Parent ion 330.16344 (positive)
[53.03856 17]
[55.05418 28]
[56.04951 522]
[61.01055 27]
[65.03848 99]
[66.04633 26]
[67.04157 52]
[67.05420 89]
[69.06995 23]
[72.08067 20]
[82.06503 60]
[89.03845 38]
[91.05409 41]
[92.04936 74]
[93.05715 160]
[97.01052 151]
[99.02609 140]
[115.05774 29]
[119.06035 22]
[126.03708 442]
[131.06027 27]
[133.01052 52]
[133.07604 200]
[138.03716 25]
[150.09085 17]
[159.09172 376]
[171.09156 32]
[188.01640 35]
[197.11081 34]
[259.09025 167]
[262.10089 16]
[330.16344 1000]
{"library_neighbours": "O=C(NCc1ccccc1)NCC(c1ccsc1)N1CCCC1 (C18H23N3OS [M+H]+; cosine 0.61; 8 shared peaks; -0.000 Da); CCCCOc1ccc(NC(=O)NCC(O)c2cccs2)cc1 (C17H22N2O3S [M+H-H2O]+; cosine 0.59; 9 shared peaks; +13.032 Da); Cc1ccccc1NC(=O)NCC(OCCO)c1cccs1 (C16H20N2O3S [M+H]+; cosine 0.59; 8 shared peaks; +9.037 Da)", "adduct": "[M+H]+", "formula": "C18H23N3OS", "groups": "amide, thioether, benzene ring, imidazole", "smiles": "Cc1nc2ccccc2n1C1CN(C(=O)CSC2CCCC2)C1", "instrument": "Orbitrap ID-X, MSn scans merged into one pseudo-MS2", "collision_energy": "stepped or merged NCE 20/30/40/45/60"}
